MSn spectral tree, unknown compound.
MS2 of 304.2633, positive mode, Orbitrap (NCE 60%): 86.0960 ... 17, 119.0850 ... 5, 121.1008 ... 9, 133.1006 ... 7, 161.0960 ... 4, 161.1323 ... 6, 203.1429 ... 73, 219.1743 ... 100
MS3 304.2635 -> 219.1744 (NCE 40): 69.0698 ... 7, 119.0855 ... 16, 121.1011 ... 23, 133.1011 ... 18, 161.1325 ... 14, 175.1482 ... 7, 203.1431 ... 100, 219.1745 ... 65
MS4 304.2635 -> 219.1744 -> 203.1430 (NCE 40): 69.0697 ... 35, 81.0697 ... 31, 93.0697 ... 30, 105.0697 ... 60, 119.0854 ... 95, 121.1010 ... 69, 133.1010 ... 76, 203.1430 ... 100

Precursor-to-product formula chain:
C20H34NO+ -(C5H11N)-> C15H23O+ -(CH4)-> C14H19O+
{"adduct": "[M+H]+", "formula": "C20H33NO", "smiles": "CC(C)(C)c1cc(CN2CCCCC2)cc(C(C)(C)C)c1O"}
